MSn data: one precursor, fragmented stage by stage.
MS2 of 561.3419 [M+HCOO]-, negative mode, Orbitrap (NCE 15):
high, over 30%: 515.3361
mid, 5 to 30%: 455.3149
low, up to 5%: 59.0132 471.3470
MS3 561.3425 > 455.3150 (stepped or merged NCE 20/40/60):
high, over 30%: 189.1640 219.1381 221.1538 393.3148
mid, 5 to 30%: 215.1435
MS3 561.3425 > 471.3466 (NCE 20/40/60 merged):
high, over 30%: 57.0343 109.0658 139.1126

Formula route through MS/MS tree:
C32H49O8- -(C3H6O4)-> C29H43O4-
C32H49O8- -(C2H2O4)-> C30H47O4-
Q: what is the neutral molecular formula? C31H48O6
Chemical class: Lipids and lipid-like molecules > Steroids and steroid derivatives > Steroid esters
Natural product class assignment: Terpenoids / Triterpenoids / Fusidane triterpenoids
Write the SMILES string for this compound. CC(=O)OC1CC2(C)C(CC(O)C3C4(C)CCC(O)C(C)C4CCC32C)C1=C(CCC=C(C)C)C(=O)O
Identified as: fusidic acid
